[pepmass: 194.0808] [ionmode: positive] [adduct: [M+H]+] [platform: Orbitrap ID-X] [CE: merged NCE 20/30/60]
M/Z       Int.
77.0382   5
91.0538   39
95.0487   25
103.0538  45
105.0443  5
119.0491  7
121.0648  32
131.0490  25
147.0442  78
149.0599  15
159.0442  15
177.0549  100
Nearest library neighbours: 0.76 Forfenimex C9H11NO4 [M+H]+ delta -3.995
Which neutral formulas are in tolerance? C8H13F2NS (-0.8 ppm), C10H11NO3 (-1.9 ppm), C5H12ClN5O (+2.5 ppm)
Which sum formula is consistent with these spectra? C10H11NO3
What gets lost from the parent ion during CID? H3N (ammonia) to 177.0549
Chemical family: Organic acids and derivatives / Carboxylic acids and derivatives
Propose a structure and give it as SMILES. NC1(C(=O)O)CCOc2ccccc21
